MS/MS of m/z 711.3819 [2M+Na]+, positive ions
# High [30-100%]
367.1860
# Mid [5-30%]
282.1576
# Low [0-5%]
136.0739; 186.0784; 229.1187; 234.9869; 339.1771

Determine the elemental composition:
C17H24N6O2
Total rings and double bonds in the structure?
9
Predicted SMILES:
O=C(c1ccn(C2CCCC2)n1)N1CCCC(O)(Cn2ccnn2)C1
Instrument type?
Bruker timsTOF Pro 2
CE:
60 eV
CCS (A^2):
260.4
